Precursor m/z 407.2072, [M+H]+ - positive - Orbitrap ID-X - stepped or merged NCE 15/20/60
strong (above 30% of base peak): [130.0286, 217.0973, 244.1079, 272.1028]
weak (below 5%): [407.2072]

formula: C23H26N4O3
precursor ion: C23H27N4O3+
fragments: 272.1028 C14H14N3O3+; 244.1079 C13H14N3O2+; 130.0286 C8H4NO+
name: N-(2-ETHYL-6-METHYLPHENYL)-2-[4-(MORPHOLIN-4-YL)-1-OXO-1,2-DIHYDROPHTHALAZIN-2-YL]ACETAMIDE
smiles: CCc1cccc(C)c1NC(=O)Cn1nc(N2CCOCC2)c2ccccc2c1=O
